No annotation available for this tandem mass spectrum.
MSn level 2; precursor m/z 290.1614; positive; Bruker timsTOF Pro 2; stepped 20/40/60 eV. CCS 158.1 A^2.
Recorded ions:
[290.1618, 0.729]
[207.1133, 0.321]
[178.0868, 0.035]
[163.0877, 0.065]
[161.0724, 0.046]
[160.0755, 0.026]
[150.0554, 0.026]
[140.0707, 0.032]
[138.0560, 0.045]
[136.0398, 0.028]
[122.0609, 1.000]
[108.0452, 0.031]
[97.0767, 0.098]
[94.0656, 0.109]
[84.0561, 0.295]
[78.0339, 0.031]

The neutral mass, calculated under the [M+H]+ assumption, is 290.1614 - 1.0073 = 289.1541 Da.
Taking C14H19N5O2 from the 12 candidates at 10 ppm (+0.9 ppm error, RDBE 8).
Main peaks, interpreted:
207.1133 C11H15N2O2+, loss of C3H5N3
163.0877 C9H11N2O+, loss of C5H9N3O
122.0609 C7H8NO+, loss of C7H12N4O
94.0656 C6H8N+, loss of C8H12N4O2
84.0561 C3H6N3+, loss of C11H14N2O2
Product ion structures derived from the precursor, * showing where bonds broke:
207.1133 *CNC1CCOC1c1ccc(OC)nc1
163.0877 *NC1CCOC1c1ccc(*)nc1
122.0609 *C(*)c1ccc(OC)nc1
84.0561 *c1cnnn1C
Spectrum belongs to (2R,3S)-2-(6-methoxypyridin-3-yl)-N-[(1-methyl-1H-1,2,3-triazol-5-yl)methyl]oxolan-3-amine (C14H19N5O2); structure given as c1cc(C2OCCC2NCc2cnnn2C)cnc1OC.
